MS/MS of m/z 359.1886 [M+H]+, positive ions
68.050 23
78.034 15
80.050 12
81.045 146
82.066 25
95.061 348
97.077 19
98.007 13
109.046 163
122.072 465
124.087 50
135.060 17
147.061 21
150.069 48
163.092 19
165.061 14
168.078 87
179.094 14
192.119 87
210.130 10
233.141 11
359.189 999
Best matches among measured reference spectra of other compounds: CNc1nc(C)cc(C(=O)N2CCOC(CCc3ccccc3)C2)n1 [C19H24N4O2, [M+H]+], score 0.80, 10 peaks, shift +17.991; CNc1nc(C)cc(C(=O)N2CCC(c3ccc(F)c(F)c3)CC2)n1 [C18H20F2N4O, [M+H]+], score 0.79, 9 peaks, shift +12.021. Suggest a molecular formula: C19H23FN4O2. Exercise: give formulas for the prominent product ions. 192.119 C12H15FN+; 124.087 C6H10N3+; 109.046 C7H6F+. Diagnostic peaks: 109.046 = fluorobenzyl. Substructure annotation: amide, alcohol, benzene ring, pyrrolidine, pyrimidine, aryl fluoride. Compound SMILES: CNc1nc(C)cc(C(=O)N2CCC(CO)(Cc3ccc(F)cc3)C2)n1. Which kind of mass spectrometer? Bruker timsTOF Pro 2. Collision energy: stepped 20/40/60 eV. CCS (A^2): 184.0.
